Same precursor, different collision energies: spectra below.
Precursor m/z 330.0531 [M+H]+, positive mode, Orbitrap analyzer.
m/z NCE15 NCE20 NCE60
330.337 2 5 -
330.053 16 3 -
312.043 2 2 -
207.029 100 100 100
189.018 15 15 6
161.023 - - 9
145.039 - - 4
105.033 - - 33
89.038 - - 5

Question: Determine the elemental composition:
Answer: C17H12ClNO4
Question: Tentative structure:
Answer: Cc1ccc(Cl)cc1NC(=O)c1cc2ccc(O)cc2oc1=O
Question: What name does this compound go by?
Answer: N-(5-chloro-2-methylphenyl)-7-hydroxy-2-oxo-2H-chromene-3-carboxamide
